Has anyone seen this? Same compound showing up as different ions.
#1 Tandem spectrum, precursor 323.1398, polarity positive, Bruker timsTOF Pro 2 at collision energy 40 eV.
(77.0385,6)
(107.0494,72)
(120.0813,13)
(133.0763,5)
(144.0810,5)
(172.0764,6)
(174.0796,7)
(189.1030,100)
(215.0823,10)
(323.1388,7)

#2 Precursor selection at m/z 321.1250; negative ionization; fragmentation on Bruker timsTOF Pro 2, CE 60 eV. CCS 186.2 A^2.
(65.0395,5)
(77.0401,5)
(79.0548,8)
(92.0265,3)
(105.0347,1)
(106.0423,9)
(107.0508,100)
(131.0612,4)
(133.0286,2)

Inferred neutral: 322.1325 from 323.1398 as [M+H]+, 322.1323 from 321.1250 as [M-H]-
What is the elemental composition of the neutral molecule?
C19H18N2O3
Top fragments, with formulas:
from the [M-H]- precursor, 107.0508 C7H7O-, 106.0423 C7H6O-, 79.0548 C6H7-, 77.0401 C6H5-, 65.0395 C5H5-
Enter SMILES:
Cc1coc(-c2ccc(C)c(NC(=O)Cc3cccc(O)c3)c2)n1
